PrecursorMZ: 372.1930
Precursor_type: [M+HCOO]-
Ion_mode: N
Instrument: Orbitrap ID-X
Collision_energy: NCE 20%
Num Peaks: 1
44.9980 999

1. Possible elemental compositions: C19H25N3O2 (+0.4 ppm), C14H28F3N3S (-2.5 ppm), C14H26ClN7 (+3.0 ppm), C16H26FN3O3 (-3.1 ppm), C17H30NO3P (-4.7 ppm); 13 CHNOPSFCl formulas within 5 ppm
2. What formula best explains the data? C19H25N3O2
3. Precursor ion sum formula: C20H26N3O4-
4. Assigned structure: CC(C)c1ccc(CCC(=O)NCc2cnc3n2CCOC3)cc1
